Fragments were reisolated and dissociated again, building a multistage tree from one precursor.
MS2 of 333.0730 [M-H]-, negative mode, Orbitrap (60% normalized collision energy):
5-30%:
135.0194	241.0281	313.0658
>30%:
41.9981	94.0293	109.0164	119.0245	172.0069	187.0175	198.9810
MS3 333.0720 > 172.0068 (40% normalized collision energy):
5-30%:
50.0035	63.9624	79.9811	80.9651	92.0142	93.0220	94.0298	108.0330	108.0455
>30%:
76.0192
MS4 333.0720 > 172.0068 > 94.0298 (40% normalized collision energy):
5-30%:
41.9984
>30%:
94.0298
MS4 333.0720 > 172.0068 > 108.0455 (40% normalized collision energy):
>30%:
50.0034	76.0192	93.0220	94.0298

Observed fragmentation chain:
C13H15F2N2O4S- -(C7H9F2NO)-> C6H6NO3S- -(CH2O2S)-> C5H4NO-
C13H15F2N2O4S- -(C7H9F2NO)-> C6H6NO3S- -(O2S)-> C6H6NO-
What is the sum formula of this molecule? C13H16F2N2O4S. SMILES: COc1ccc(S(=O)(=O)NC(=O)C2CCC(F)(F)CC2)cn1.
